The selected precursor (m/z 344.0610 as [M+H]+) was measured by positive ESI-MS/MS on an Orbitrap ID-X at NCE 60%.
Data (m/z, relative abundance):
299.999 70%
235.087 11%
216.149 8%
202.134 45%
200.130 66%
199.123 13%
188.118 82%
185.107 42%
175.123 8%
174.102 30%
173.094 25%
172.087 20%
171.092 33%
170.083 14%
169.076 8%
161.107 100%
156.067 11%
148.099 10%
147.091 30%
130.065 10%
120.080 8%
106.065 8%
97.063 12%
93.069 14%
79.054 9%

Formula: C13H18IN3
Groups: pyrazole, pyrimidine
Smiles: CCC(CC)c1cc(C)nc2c(I)c(C)nn12
Name: 3-iodo-2,5-dimethyl-7-(pentan-3-yl)pyrazolo[1,5-a]pyrimidine
